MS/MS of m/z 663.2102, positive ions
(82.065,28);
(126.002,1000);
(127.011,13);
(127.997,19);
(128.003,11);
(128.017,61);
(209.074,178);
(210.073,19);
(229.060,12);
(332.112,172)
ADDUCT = [2M+H]+
NEUTRAL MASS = 331.1024
FORMULA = C13H21N3O3S2
SMILES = CCCS(=O)(=O)NC1CCN(C(=O)c2csnc2C)CC1
NAME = N-[1-(3-methyl-1,2-thiazole-4-carbonyl)piperidin-4-yl]propane-1-sulfonamide
INSTRUMENT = Bruker timsTOF Pro 2
COLLISION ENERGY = 60 eV
CCS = 237.8
